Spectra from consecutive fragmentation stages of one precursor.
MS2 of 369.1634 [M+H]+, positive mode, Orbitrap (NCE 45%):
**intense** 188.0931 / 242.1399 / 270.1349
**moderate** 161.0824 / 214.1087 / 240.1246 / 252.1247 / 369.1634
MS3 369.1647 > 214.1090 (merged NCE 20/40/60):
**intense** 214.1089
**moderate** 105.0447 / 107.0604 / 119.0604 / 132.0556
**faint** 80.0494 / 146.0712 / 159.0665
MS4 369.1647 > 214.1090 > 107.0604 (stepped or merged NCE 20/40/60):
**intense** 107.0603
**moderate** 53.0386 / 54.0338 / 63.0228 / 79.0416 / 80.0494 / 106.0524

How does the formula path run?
C16H20F3N6O+ -(C5H8F3NO)-> C11H12N5+ -(C5H5N3)-> C6H7N2+
1. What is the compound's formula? C16H19F3N6O
2. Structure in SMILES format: Cn1nccc1-c1ccc(N2CCC(C(=O)NCC(F)(F)F)CC2)nn1
